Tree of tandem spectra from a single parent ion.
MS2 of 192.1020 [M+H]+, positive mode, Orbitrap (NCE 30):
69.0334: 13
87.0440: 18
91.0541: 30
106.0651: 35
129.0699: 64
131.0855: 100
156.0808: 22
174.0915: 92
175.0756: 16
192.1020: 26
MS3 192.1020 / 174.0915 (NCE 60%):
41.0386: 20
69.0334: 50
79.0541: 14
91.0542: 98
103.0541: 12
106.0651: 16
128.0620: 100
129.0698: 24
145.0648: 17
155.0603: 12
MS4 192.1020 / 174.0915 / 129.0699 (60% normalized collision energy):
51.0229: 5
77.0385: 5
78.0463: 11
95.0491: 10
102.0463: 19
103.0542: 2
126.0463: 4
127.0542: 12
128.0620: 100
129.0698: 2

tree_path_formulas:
C11H14NO2+, minus H2O gives C11H12NO+, minus CH3NO gives C10H9+
{"formula": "C11H13NO2", "smiles": "c1cccc(C2NCCC2C(=O)O)c1", "name": "2-phenylpyrrolidine-3-carboxylic acid"}
